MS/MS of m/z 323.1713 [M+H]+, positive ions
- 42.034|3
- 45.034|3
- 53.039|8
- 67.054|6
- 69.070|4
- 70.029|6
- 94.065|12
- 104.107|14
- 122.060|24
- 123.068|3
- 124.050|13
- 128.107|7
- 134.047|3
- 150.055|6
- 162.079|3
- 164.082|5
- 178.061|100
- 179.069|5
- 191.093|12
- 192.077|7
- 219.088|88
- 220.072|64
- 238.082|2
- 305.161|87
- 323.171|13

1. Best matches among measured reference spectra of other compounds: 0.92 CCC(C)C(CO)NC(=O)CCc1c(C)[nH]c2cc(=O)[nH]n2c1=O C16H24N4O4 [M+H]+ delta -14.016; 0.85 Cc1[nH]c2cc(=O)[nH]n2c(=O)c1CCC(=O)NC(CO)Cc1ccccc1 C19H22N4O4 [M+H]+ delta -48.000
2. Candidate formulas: C15H22N4O4 (-0.3 ppm), C15H28ClFN2S (-1.7 ppm), C16H18N8 (-4.4 ppm); 13 CHNOPSFCl formulas within 5 ppm
3. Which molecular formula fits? C15H22N4O4
4. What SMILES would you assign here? Cc1[nH]c2cc(=O)[nH]n2c(=O)c1CCC(=O)NC(CO)C(C)C
5. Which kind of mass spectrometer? Orbitrap ID-X, MSn scans merged into one pseudo-MS2
6. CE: NCE 15/20/40/60 merged
